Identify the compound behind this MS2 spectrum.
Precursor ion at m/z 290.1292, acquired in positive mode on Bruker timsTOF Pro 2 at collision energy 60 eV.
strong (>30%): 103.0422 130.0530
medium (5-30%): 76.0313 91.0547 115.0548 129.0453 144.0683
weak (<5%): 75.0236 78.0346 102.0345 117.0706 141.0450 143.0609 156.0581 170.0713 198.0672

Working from [M+H]+: M = 290.1292 - 1.0073 = 289.1219 Da.
Of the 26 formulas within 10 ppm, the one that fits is C18H15N3O (+1.4 ppm, RDBE 13).
Reading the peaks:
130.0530 C8H6N2+, loss of C10H10NO
129.0453 C8H5N2+, loss of C10H11NO
115.0548 C9H7+, loss of C9H9N3O
91.0547 C7H7+, loss of C11H9N3O; benzyl/tropylium
76.0313 C6H4+, loss of C12H12N3O
Fragment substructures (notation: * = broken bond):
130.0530 *c1ccnc2ccncc12
129.0453 *c1ccnc2ccncc12
115.0548 *C1CC1c1ccccc1
91.0547 *C(*)c1ccccc1
Assigned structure c1cccc(C2CC2NC(=O)c2ccnc3ccncc23)c1; molecular formula C18H15N3O.
